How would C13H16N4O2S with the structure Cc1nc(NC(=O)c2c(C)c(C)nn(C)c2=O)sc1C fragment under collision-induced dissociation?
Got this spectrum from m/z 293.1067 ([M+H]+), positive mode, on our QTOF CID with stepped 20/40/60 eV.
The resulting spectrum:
68.049 20
80.050 113
87.026 21
92.050 23
108.045 163 C6H6NO+
129.049 224 C5H9N2S+
136.040 423 C7H6NO2+
137.072 109 C7H9N2O+
165.067 999 C8H9N2O2+
275.096 52 C13H15N4OS+
293.107 873 C13H17N4O2S+
